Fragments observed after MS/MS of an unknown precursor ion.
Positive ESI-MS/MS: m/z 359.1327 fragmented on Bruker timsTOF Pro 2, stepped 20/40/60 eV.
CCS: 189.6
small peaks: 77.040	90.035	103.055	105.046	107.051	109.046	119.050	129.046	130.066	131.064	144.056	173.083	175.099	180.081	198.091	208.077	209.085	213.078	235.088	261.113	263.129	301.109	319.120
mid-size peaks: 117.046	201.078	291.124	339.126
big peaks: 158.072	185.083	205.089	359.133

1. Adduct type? [M+H]+
2. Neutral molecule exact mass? 358.1241
3. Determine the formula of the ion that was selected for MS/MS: C18H17F2N4O2+
4. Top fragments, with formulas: 339.126 C18H16FN4O2+, 291.124 C17H15N4O+
5. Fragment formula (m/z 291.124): C17H15N4O+
6. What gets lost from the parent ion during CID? FH (hydrogen fluoride) to 339.126
7. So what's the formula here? C18H16F2N4O2
8. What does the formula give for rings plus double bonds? 12
9. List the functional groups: amide; benzene ring
10. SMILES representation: c1(OC(F)F)ccccc1CC(=O)Nc1cccc(-c2n[nH]c(C)n2)c1
